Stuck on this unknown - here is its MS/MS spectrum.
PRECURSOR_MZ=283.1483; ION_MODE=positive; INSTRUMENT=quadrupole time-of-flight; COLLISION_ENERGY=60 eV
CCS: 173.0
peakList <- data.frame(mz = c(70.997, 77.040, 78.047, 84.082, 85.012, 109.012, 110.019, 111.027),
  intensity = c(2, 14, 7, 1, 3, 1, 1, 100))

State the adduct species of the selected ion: [M+H]+
Chemical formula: C14H22N2O2S
Structure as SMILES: N(CC(=O)NCc1sccc1C)C1CCOCC1C
